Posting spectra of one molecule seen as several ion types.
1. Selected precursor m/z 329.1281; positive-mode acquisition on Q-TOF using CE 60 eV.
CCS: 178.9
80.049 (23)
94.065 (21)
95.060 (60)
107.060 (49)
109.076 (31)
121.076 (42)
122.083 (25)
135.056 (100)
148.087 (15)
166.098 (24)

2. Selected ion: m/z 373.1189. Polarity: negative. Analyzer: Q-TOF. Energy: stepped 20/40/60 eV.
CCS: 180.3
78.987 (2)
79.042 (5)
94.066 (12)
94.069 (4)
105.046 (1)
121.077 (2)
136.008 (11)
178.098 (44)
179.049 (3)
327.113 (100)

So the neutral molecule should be 328.1208 from 329.1281 as [M+H]+; 328.1207 from 373.1189 as [M+HCOO]-.
formula	C13H20N4O4S
fragments	from the [M+H]+ precursor, 135.056 C7H7N2O+, 121.076 C7H9N2+, 109.076 C6H9N2+, 107.060 C6H7N2+, 95.060 C5H7N2+
smiles	S(=O)(=O)(C1COC1)N1CC(C(=O)NC)C(c2cnn(C)c2)C1
